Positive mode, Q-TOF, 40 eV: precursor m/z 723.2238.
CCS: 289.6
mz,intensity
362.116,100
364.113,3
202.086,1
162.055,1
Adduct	[2M+H]+
Formula	C19H20ClNO4
Fragments	362.116 C19H21ClNO4+
Rdbe	10
Smiles	Cc1ccc(Cl)c(OCC(O)COc2ccc3c(c2)CCC(=O)N3)c1
Name	6-[3-(2-chloro-5-methylphenoxy)-2-hydroxypropoxy]-1,2,3,4-tetrahydroquinolin-2-one
